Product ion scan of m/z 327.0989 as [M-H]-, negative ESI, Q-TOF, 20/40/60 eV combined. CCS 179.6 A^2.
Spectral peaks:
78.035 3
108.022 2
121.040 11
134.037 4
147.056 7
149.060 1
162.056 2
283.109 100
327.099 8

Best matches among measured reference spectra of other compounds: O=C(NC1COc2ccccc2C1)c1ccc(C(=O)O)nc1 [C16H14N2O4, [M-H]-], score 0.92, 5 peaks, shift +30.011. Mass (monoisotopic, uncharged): 328.1059. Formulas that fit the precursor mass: C17H16N2O5 (+0.8 ppm), C15H13FN6O2 (-6.8 ppm), C10H21FN4O3S2 (+6.9 ppm); 69 CHNOPSFCl formulas within 10 ppm. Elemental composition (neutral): C17H16N2O5. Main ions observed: 283.109 C16H15N2O3-, 147.056 C8H7N2O-, 134.037 C8H6O2-, 121.040 C6H5N2O-. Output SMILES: COc1cccc2c1OCC(NC(=O)c1ccc(C(=O)O)nc1)C2.
